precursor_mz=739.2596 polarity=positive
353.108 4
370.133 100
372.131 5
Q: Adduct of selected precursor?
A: [2M+H]+
Q: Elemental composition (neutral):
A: C17H21ClFN3O3
Q: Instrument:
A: Bruker timsTOF Pro 2
Q: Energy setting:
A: 20 eV
Q: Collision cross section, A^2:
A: 254.6
